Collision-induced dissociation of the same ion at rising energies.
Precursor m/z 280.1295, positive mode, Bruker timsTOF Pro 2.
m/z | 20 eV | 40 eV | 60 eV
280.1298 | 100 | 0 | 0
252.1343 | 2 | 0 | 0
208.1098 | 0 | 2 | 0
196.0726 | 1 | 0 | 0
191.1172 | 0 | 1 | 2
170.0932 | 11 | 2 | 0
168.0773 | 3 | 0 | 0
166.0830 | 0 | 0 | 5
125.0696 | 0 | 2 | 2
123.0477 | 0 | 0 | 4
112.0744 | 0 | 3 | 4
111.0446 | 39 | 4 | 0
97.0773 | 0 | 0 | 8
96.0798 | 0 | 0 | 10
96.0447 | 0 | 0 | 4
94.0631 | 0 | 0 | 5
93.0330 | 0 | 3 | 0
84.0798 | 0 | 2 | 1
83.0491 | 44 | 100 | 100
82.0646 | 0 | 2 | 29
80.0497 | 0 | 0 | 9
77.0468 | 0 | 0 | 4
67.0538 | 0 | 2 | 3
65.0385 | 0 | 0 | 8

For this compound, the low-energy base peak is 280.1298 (C13H18N3O4+) and the high-energy base peak is 83.0491 (C5H7O+).
{"adduct": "[M+H]+", "formula": "C13H17N3O4", "smiles": "C1CC(c2n[nH]c(=O)o2)CCN1C(=O)C12CC(CO1)C2"}
